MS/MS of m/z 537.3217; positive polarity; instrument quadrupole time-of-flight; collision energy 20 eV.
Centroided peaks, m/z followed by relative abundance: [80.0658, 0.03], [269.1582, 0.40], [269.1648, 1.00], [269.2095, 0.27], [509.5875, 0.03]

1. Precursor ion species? [2M+H]+
2. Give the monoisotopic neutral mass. 268.1576
3. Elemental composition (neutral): C17H20N2O
4. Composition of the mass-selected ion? C34H41N4O2+
